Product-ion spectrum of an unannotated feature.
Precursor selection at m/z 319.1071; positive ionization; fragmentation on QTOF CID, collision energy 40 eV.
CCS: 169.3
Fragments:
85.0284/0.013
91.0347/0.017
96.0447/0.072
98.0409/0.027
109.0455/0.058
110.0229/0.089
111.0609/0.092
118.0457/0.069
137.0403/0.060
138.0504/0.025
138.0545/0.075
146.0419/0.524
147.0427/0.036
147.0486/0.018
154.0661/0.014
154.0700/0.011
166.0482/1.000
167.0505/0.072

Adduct [M+H]+ -> M = 319.1071 - 1.0073 = 318.0998 Da
Mass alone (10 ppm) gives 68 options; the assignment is C14H14F4N2O2, error +2.1 ppm, RDBE 7.
Main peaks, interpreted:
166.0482 C6H7F3NO+, loss of C8H8FNO
118.0457 C5H6F2N+, loss of C9H9F2NO2
111.0609 C7H8F+, loss of C7H7F3N2O2
110.0229 C5H4NO2+, loss of C9H11F4N
96.0447 C5H6NO+, loss of C9H9F4NO
Substructure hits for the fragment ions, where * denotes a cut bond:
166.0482 *C1CC(=O)N(CC(F)(F)F)C1
111.0609 *c1cc(F)ccc1C
96.0447 *CN1CC(*)CC1=O
The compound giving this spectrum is 5-fluoro-2-methyl-N-[5-oxo-1-(2,2,2-trifluoroethyl)pyrrolidin-3-yl]benzamide, C14H14F4N2O2, SMILES Cc1ccc(F)cc1C(=O)NC1CC(=O)N(CC(F)(F)F)C1.
